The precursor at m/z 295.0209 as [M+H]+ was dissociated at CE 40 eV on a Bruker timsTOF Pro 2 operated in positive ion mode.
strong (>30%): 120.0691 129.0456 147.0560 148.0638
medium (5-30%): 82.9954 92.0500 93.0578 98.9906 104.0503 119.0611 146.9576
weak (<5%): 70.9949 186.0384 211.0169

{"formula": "C12H10N2O3S2", "smiles": "O=C1NCc2cccc(NS(=O)(=O)c3cccs3)c21"}
